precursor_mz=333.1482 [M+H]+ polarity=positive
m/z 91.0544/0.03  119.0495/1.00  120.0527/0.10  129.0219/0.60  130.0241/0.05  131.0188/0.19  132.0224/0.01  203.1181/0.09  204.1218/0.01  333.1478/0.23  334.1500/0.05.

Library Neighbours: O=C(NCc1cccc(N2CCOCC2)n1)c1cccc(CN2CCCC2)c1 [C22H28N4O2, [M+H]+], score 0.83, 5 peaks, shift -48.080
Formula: C17H21ClN4O
Smiles: Cc1ccc(C(=O)N2CCN(Cc3c(Cl)cnn3C)CC2)cc1
Instrument: Bruker timsTOF Pro 2
Collision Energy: 20 eV
Ccs: 183.2
